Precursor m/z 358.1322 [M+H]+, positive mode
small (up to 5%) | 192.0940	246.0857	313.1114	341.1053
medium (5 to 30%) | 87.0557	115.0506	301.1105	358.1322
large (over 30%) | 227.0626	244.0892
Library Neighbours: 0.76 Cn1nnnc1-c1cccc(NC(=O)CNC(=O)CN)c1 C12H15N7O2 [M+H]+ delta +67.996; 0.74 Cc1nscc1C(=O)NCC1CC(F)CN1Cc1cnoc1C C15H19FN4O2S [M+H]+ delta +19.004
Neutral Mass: 357.1244
Formula: C19H20ClN3O2
Fragments: 301.1105 C17H18ClN2O+, 244.0892 C15H15ClN+, 227.0626 C15H12Cl+, 115.0506 C4H7N2O2+, 87.0557 C3H7N2O+
Smiles: NCC(=O)NCC(=O)N1Cc2cc(Cl)ccc2CC1c1ccccc1
Instrument: Bruker timsTOF Pro 2
Collision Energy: 20 eV
Ccs: 259.6
